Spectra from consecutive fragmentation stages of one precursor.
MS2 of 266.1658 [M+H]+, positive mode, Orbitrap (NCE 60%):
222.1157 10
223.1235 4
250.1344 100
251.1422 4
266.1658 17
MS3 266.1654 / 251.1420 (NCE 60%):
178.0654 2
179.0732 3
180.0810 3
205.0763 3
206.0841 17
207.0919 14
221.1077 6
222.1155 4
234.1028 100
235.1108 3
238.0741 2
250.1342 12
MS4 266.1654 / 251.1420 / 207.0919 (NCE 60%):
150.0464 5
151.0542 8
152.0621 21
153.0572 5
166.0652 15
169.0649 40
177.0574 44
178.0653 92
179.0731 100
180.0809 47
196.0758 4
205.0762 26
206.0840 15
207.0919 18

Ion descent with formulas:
C17H20N3+, minus CH3 gives C16H17N3+, minus C2H6N gives C14H11N2+
What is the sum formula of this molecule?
C17H19N3
Which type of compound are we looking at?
Benzoquinolines
Any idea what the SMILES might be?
c12ccc(N(C)C)cc1nc1cc(N(C)C)ccc1c2
Name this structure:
Acridine orange
